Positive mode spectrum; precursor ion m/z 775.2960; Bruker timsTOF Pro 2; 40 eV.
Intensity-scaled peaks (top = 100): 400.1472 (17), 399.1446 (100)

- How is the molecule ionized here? [2M+Na]+
- Deduce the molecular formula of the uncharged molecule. C21H20N4O3
- Which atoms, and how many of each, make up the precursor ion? C42H40N8NaO6+
